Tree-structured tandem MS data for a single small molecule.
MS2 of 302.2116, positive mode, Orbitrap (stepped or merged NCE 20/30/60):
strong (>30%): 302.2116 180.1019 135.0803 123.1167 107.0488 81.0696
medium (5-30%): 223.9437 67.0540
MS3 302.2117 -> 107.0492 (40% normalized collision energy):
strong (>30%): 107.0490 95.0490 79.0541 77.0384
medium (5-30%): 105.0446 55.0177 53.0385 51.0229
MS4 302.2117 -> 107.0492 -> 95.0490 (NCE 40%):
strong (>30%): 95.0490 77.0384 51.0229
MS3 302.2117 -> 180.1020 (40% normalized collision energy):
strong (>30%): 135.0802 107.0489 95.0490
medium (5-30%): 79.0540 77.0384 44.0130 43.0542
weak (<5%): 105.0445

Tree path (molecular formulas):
C19H28NO2+ -(C12H21NO)-> C7H7O+ -(C)-> C6H7O+
C19H28NO2+ -(C9H14)-> C10H14NO2+
Adduct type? [M+H]+
Formula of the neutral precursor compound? C19H27NO2
Canonical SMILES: CCC(Oc1ccccc1)C(=O)NC(C)C1CC2CCC1C2
Identify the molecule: N-(1-bicyclo[2.2.1]hept-2-ylethyl)-2-phenoxybutanamide
